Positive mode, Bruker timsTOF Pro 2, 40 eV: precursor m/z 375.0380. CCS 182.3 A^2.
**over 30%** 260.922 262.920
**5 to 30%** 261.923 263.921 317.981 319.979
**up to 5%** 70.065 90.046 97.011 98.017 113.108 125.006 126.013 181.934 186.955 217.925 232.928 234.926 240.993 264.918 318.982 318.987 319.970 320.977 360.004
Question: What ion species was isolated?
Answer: [M+H]+
Question: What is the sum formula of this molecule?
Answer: C14H19BrN2O3S
Question: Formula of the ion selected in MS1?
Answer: C14H20BrN2O3S+
Question: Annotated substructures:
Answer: amide, sulfone, secondary amine, benzene ring, piperazine, aryl bromide
Question: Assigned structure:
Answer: c1cc(Br)c(S(C)(=O)=O)cc1C(=O)N1CC(C)NC(C)C1
